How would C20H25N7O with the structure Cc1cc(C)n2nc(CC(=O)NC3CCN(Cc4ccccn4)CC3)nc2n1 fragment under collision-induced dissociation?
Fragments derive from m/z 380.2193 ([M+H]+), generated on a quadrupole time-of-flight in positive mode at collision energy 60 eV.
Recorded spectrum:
High | 92.0503, 121.0771, 134.0723, 161.0826, 189.0782
Mid | 68.0501, 82.0653, 83.0730, 94.0651, 107.0610, 117.0582, 130.0656, 132.0811, 144.0812, 175.1243, 188.0946
